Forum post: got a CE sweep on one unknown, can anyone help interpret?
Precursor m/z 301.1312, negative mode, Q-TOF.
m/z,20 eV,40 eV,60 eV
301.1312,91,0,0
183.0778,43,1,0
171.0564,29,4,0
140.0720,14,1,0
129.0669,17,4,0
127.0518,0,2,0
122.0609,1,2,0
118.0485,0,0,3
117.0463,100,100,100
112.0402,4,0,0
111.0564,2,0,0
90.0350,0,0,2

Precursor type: [M-H]-. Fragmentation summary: 183.0778 C8H11N2O3-, 171.0564 C10H7N2O-, 140.0720 C7H10NO2-, 129.0669 C5H9N2O2-, 117.0463 C7H5N2-. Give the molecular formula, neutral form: C15H18N4O3. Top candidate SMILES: N#Cc1ccccc1NC(=O)CCN1CC(O)CC1C(N)=O.
